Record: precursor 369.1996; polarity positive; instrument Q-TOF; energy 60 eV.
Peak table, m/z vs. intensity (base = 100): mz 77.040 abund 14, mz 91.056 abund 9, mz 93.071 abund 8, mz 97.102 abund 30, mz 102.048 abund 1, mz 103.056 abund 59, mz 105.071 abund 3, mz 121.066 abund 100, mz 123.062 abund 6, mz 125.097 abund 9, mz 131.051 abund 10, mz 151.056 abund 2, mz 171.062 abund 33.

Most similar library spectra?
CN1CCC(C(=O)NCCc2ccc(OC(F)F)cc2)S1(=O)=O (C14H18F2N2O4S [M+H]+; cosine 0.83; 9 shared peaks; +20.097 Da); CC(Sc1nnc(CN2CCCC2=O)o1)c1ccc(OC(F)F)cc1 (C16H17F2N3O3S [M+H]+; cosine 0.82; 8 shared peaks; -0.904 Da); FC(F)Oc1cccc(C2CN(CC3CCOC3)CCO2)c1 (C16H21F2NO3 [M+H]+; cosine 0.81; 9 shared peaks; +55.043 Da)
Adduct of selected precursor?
[M+H]+
Uncharged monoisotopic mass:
368.1911
Suggest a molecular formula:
C19H26F2N2O3
Deduce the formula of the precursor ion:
C19H27F2N2O3+
Identify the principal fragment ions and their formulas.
171.062 C9H9F2O+, 125.097 C8H13O+, 97.102 C7H13+
Propose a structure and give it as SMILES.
CC(NC(=O)CNC(=O)CC1CCCCC1)c1cccc(OC(F)F)c1
Known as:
2-(2-cyclohexylacetamido)-N-{1-[3-(difluoromethoxy)phenyl]ethyl}acetamide
